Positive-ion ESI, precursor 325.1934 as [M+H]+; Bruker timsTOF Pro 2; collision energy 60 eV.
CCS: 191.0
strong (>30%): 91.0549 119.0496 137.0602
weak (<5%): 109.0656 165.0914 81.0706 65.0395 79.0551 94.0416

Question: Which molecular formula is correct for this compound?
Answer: C17H25FN2O3
Question: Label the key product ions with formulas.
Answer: 137.0602 C8H9O2+, 119.0496 C8H7O+
Question: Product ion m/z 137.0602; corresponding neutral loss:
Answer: C9H17FN2O
Question: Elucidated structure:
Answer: CCOc1ccc(C(C)NC(=O)C2(F)CCNC2)cc1OCC
